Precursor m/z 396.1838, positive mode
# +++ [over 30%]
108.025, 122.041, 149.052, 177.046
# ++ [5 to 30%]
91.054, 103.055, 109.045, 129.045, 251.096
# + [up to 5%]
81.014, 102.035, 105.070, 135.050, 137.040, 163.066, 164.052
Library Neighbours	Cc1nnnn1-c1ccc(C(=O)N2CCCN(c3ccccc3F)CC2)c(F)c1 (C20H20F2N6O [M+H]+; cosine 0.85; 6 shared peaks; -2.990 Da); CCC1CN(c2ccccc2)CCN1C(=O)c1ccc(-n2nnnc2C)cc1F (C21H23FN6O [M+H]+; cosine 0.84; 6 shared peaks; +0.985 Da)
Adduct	[M+H]+
Neutral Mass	395.1758
Formula	C21H22FN5O2
Diagnostic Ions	109.045 = fluorobenzyl, 91.054 = benzyl/tropylium
Smiles	CCc1ccc(C2CN(C(=O)c3ccc(-n4nnnc4C)cc3F)CCO2)cc1
Instrument	Bruker timsTOF Pro 2
Collision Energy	60 eV
Ccs	211.7
